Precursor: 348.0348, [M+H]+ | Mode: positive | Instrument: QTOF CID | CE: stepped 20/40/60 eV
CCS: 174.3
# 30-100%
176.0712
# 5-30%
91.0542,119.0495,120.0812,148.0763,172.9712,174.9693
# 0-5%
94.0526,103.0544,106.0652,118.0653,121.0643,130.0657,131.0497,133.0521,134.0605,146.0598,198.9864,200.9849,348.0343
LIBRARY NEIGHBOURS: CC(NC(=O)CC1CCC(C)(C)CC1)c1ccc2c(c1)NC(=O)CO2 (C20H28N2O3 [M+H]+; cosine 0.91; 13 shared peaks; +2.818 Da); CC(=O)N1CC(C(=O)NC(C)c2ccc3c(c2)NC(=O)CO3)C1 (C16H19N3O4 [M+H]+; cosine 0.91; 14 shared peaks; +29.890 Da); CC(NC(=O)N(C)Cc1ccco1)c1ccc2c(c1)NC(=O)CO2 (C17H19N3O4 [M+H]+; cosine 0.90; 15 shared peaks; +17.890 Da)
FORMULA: C15H14BrN3O2
DIAGNOSTIC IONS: 91.0542 = benzyl/tropylium
SMILES: CC(Nc1ccc(Br)cn1)c1ccc2c(c1)NC(=O)CO2
